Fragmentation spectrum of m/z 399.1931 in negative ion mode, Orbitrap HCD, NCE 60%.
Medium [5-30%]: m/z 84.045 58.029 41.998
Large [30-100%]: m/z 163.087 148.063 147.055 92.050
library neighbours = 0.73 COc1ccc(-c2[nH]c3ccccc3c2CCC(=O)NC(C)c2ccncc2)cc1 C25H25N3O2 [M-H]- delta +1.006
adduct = [M-H]-
candidate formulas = C13H30F2N8S2 (+0.2 ppm), C23H24N6O (-2.0 ppm), C17H37ClN2O2S2 (+4.7 ppm), C23H29FN2OS (+4.8 ppm); 42 CHNOPSFCl formulas within 5 ppm
formula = C23H24N6O
precursor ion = C23H23N6O-
fragments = 92.050 C6H6N-; 84.045 C4H6NO-; 58.029 C2H4NO-
diagnostic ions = 41.998 = cyanate
smiles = Cc1ccc(-c2nc3cnccn3c2NCCC(=O)NC(C)c2ccccn2)cc1
